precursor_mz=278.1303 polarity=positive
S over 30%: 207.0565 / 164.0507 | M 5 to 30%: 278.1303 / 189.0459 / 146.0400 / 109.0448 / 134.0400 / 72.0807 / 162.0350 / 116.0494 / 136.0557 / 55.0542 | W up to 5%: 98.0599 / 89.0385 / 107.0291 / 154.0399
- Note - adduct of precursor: [M+H]+
- Neutral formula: C14H16FN3O2
- Formula, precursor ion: C14H17FN3O2+
- What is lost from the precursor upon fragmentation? C4H9N (pyrrolidine) to 207.0565
- Anyone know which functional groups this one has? lactam, urea, benzene ring, pyrrolidine, aryl fluoride
- 2D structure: O=C1NCCc2c1ccc(NC(=O)N1CCCC1)c2F
- MS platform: Orbitrap ID-X, MSn scans merged into one pseudo-MS2
- Energy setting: stepped or merged NCE 20/30/40/60
